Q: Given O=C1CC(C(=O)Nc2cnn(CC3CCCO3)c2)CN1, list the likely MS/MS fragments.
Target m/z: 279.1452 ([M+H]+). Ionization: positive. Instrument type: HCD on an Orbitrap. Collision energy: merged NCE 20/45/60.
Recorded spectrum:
strong (>30%): 279.1452 [C13H19N4O3+]
medium (5-30%): 43.0178 [C2H3O+] 55.0541 [C4H7+] 57.0698 [C4H9+] 67.0540 [C5H7+] 85.0647 [C5H9O+] 166.0611 [C7H8N3O2+] 168.1132 [C8H14N3O+] 222.1239 [C11H16N3O2+] 250.1187 [C12H16N3O3+]
weak (<5%): 41.0386 [C3H5+] 84.0442 [C4H6NO+] 84.0555 [C3H6N3+] 138.0660 [C6H8N3O+] 195.0876 [C8H11N4O2+]
